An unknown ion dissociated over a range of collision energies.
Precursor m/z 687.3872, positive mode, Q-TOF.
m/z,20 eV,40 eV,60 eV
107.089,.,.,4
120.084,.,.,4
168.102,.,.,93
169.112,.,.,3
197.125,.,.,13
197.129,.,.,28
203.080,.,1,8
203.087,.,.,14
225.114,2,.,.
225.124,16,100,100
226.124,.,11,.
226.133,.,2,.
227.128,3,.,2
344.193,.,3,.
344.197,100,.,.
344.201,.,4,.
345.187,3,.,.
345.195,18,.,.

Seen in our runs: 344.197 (C19H26N3O3+) tops the low-energy scan, 225.124 (C11H17N2O3+) tops the high-energy scan.
Question: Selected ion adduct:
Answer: [2M+H]+
Question: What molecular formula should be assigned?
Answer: C19H25N3O3
Question: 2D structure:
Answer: O=C(NCC(=O)N1CCc2ccccc21)N1CCC2(CCOCC2)C1
Question: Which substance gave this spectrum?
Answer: N-[2-(2,3-dihydro-1H-indol-1-yl)-2-oxoethyl]-8-oxa-2-azaspiro[4.5]decane-2-carboxamide
